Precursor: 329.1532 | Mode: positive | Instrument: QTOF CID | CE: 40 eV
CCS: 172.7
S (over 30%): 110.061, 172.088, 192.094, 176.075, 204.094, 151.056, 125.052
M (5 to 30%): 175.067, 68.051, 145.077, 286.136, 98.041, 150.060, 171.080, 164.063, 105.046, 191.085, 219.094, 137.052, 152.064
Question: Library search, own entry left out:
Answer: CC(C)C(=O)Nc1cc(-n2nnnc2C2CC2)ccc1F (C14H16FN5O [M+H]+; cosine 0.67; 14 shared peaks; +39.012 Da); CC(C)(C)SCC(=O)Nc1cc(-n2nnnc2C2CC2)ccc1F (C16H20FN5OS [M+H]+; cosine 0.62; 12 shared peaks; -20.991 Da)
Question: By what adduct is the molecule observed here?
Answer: [M+H]+
Question: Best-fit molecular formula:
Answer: C16H17FN6O
Question: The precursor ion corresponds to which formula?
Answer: C16H18FN6O+
Question: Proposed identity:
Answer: 3-(5-cyclopropyl-1H-1,2,3,4-tetrazol-1-yl)-N-[(3,5-dimethyl-1,2-oxazol-4-yl)methyl]-4-fluoroaniline
Question: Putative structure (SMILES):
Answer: Cc1noc(C)c1CNc1ccc(F)c(-n2nnnc2C2CC2)c1
